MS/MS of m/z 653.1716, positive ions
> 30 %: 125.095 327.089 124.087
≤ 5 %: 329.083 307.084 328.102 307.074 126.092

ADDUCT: [2M+H]+
FORMULA: C14H13F3N4S
SMILES: CCc1nnc(CSc2ccc(C#N)c(C(F)(F)F)c2)n1C
NAME: 4-{[(5-ethyl-4-methyl-4H-1,2,4-triazol-3-yl)methyl]sulfanyl}-2-(trifluoromethyl)benzonitrile
INSTRUMENT: Bruker timsTOF Pro 2
COLLISION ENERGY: 60 eV
CCS: 223.4
